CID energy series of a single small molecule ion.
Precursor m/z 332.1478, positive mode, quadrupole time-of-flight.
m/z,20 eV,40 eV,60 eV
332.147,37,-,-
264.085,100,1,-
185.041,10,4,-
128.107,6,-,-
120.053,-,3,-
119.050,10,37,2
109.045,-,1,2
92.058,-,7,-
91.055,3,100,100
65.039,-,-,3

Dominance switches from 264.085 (C11H13F3NO3+) to 91.055 (C7H7+) across the collision energy range.
adduct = [M+H]+
fragments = 264.085 C11H13F3NO3+, 119.050 C8H7O+, 91.055 C7H7+
formula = C16H20F3NO3
smiles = OCC(NC1COC2(CCC2)C1)c1ccccc1OC(F)(F)F
